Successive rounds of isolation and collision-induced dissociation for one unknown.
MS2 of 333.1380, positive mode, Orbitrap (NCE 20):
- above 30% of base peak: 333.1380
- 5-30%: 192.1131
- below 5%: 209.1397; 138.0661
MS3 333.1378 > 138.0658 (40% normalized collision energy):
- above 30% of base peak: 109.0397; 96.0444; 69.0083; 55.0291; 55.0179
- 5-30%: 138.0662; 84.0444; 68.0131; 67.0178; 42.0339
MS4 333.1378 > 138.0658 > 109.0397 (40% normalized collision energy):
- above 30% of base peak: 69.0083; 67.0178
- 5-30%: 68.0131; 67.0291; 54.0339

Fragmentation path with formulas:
C16H21N4O2S+ -(C10H13NOS)-> C6H8N3O+ -(CH3N)-> C5H5N2O+
- Adduct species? [M+H]+
- Elemental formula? C16H20N4O2S
- SMILES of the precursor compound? Cc1cc(=O)nc(N2CCC(NC(=O)Cc3cccs3)CC2)[nH]1
